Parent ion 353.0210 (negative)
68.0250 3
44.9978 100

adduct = [M+HCOO]-
neutral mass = 308.0232
formula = C13H10Cl2N4O
smiles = Clc1ccc(Cl)c(-c2ccc(CNn3cnnc3)o2)c1
instrument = Orbitrap ID-X
collision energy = merged NCE 15/20/60
